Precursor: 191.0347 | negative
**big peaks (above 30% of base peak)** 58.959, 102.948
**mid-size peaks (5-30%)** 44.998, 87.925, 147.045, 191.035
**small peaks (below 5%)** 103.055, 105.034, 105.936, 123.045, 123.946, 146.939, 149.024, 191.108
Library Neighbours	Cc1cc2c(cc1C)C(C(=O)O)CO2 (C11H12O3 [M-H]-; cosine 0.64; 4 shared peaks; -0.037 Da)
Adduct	[M-H]-
Neutral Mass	192.0423
Formula	C10H8O4
Instrument	Orbitrap ID-X
Collision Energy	NCE 30%
